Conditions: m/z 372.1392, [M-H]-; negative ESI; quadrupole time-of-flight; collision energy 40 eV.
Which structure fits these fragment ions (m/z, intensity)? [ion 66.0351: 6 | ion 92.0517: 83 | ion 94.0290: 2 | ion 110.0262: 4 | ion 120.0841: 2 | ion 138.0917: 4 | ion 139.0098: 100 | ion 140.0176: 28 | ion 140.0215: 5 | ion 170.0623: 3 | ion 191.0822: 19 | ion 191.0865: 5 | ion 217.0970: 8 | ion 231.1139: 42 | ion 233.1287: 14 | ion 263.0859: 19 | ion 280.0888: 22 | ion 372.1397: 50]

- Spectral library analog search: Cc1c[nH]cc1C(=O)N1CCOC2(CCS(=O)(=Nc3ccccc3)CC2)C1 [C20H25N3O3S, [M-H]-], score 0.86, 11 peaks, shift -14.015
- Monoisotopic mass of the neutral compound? 373.1460
- Which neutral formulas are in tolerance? C19H23N3O3S (+1.2 ppm), C13H29Cl2N5OS (-1.4 ppm), C11H27N5O5S2 (+3.0 ppm), C13H28NO9P (-9.9 ppm); 87 CHNOPSFCl formulas within 10 ppm
- Provide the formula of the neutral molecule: C19H23N3O3S
- Assign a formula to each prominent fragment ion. 263.0859 C13H15N2O2S-, 233.1287 C13H17N2O2-, 231.1139 C13H15N2O2-, 217.0970 C12H13N2O2-, 191.0822 C10H11N2O2-, 140.0176 C6H6NOS-, 139.0098 C6H5NOS-, 92.0517 C6H6N-
- 2D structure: O=C(c1cc[nH]c1)N1CCOC2(CCS(=O)(=Nc3ccccc3)CC2)C1
